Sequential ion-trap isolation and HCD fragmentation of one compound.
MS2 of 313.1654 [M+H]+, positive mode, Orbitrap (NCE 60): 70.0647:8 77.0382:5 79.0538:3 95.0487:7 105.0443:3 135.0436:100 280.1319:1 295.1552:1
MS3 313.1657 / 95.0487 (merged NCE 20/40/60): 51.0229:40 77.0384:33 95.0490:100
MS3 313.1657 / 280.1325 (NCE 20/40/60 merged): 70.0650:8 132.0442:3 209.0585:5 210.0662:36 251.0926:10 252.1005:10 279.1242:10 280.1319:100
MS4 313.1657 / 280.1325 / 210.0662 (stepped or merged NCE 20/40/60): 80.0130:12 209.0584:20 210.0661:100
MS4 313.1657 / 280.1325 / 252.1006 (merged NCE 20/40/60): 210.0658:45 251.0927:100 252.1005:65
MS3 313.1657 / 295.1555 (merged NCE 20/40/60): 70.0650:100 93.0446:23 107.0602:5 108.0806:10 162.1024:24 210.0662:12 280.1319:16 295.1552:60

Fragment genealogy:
C17H21N4O2+, minus C11H14N4O gives C6H7O+
C17H21N4O2+, minus CH5O gives C16H16N4O+, minus C4H8N gives C12H8N3O+
C17H21N4O2+, minus CH5O gives C16H16N4O+, minus C2H4 gives C14H12N4O+
C17H21N4O2+, minus H2O gives C17H19N4O+
Q: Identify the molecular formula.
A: C17H20N4O2
Q: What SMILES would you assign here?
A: COc1ccccc1C(=O)NCc1nccc(N2CCCC2)n1
